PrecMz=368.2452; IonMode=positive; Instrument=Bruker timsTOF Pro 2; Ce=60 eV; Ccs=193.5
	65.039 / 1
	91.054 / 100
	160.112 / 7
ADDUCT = [M+H]+
NEUTRAL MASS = 367.2372
CANDIDATE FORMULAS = C21H29N5O (+1.9 ppm), C17H34FNO6 (+2.5 ppm), C19H34N3O2P (-2.6 ppm), C15H31F2N5O3 (-4.3 ppm), C14H34N5O4P (+8.4 ppm); 23 CHNOPSFCl formulas within 10 ppm
FORMULA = C21H29N5O
FRAGMENTS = 160.112 C11H14N+; 91.054 C7H7+
DIAGNOSTIC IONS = 91.054 = benzyl/tropylium
SMILES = CCc1nc(C2CCN(C(=O)C3CCCN3Cc3ccccc3)CC2)n[nH]1
NAME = 1-(1-benzylpyrrolidine-2-carbonyl)-4-(5-ethyl-1H-1,2,4-triazol-3-yl)piperidine
